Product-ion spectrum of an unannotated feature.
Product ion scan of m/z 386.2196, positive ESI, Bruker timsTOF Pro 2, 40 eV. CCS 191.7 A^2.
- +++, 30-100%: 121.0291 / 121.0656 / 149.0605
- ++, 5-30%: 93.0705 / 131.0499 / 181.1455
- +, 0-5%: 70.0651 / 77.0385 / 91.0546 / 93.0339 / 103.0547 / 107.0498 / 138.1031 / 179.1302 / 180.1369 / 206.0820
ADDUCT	[M+H]+
NEUTRAL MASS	385.2114
PRECURSOR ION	C20H28N5O3+
FRAGMENTS	181.1455 C9H17N4+, 149.0605 C9H9O2+, 131.0499 C9H7O+, 121.0656 C8H9O+, 121.0291 C7H5O2+
DIAGNOSTIC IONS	77.0385 = phenyl
FORMULA	C20H27N5O3
RDBE	10
GROUPS	amide; benzene ring
SMILES	CCOc1ccccc1C(=O)NCC(=O)N1CCn2c(C(C)C)nnc2C1C
